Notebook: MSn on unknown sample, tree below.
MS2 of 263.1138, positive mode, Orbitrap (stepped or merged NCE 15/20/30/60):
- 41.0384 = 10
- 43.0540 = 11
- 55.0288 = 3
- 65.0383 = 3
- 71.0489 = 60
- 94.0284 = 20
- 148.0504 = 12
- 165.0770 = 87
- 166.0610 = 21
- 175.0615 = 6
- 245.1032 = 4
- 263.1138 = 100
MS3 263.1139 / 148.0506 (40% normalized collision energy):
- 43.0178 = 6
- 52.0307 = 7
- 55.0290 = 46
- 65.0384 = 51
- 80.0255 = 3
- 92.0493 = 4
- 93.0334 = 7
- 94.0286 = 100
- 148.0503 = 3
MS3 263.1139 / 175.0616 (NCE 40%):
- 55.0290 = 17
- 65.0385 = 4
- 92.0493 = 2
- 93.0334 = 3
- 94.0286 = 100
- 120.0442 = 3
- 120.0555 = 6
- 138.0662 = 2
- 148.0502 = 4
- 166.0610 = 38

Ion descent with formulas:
C12H15N4O3+, minus C5H9NO2 gives C7H6N3O+
C12H15N4O3+, minus C4H8O2 gives C8H7N4O+
Adduct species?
[M+H]+
From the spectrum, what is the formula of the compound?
C12H14N4O3
Q: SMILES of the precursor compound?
O=C(NCc1nc(-c2ccco2)n[nH]1)C1CCCO1
